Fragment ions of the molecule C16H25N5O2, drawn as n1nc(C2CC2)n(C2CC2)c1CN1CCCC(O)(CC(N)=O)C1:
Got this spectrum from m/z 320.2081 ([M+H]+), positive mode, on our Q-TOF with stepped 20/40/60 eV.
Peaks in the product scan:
strong (>30%): 171.1135 [C8H15N2O2+] 320.2086 [C16H26N5O2+]
medium (5-30%): 112.0761 [C6H10NO+] 136.0762 [C8H10NO+] 153.1027 [C8H13N2O+] 150.1030 [C8H12N3+] 96.0812 [C6H10N+] 124.0762 [C7H10NO+] 82.0652 [C5H8N+] 108.0810 [C7H10N+]
weak (<5%): 141.1024 [C7H13N2O+] 110.0968 [C7H12N+]
CCS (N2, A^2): 176.7
